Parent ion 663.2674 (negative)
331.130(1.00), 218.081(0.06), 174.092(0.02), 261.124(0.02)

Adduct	[2M-H]-
Formula	C17H20N2O5
Fragments	331.130 C17H19N2O5-
Smiles	COCCn1cc(C(=O)N2CCOC(C(=O)O)C2)c2ccccc21
Instrument	Bruker timsTOF Pro 2
Collision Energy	60 eV
Ccs	243.4
